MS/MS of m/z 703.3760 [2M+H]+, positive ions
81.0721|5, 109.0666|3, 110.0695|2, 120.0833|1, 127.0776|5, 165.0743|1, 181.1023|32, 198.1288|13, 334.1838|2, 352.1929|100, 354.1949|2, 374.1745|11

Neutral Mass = 351.1834
Formula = C22H25NO3
Smiles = O=C(O)C1CCC(C(=O)NCC(c2ccccc2)c2ccccc2)CC1
Instrument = Bruker timsTOF Pro 2
Collision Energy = stepped 20/40/60 eV
Ccs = 282.8
